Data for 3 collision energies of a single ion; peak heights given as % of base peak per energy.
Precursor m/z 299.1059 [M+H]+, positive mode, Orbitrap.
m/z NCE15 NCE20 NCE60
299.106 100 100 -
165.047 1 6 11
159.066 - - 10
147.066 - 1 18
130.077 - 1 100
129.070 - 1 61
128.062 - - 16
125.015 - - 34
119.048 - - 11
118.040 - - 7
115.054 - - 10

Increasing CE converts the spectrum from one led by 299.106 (C16H16ClN4+) to one led by 130.077 (C10H10+).
1. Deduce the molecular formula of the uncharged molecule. C16H15ClN4
2. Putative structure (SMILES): Clc1ccc(C2CCCN2c2ncnc3[nH]ccc23)cc1
